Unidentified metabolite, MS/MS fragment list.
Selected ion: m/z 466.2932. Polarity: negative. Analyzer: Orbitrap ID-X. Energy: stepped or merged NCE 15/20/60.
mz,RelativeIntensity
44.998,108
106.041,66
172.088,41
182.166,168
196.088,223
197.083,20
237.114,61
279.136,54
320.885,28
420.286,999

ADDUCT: [M+HCOO]-
FORMULA: C24H35N7
SMILES: CCN(CC)CCCC(C)Nc1nc(C)cc(Nc2ccc3nc(C)cc(N)c3c2)n1
